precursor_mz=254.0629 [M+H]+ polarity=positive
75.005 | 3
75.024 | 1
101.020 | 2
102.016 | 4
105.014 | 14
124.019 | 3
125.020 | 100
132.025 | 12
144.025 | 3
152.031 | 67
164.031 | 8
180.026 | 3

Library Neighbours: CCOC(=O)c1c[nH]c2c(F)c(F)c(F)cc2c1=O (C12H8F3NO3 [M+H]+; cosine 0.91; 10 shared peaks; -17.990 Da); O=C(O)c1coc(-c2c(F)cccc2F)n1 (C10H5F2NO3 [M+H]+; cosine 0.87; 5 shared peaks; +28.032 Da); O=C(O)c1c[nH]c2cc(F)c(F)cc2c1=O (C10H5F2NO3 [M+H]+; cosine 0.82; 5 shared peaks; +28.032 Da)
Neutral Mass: 253.0550
Candidate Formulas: C12H9F2NO3 (+2.3 ppm), C10H11F4NS (+3.1 ppm), C7H10ClF2N5O (+5.6 ppm), C6H10F2N5O2P (+6.3 ppm), C6H11F4NO5 (-6.8 ppm); 19 CHNOPSFCl formulas within 10 ppm
Formula: C12H9F2NO3
Fragments: 180.026 C9H4F2NO+, 164.031 C9H4F2N+, 152.031 C8H4F2N+, 144.025 C9H3FN+, 132.025 C8H3FN+
Groups: ester, benzene ring, pyridine, aryl fluoride
Smiles: CCOC(=O)c1cnc2c(F)c(F)ccc2c1O
Instrument: Bruker timsTOF Pro 2
Collision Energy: 60 eV
Ccs: 147.4
